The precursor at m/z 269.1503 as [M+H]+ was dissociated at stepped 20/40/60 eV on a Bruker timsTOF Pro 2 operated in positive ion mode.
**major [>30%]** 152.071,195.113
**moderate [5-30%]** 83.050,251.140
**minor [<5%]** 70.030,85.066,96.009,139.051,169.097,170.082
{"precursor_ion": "C13H21N2O4+", "fragments": "251.140 C13H19N2O3+; 195.113 C10H15N2O2+; 152.071 C8H10NO2+; 83.050 C5H7O+", "formula": "C13H20N2O4", "rdbe": "5", "groups": "carboxylic acid, amide", "smiles": "CC(NC(=O)c1cc(C(C)(C)C)on1)C(C)C(=O)O", "name": "3-[(5-tert-butyl-1,2-oxazol-3-yl)formamido]-2-methylbutanoic acid"}
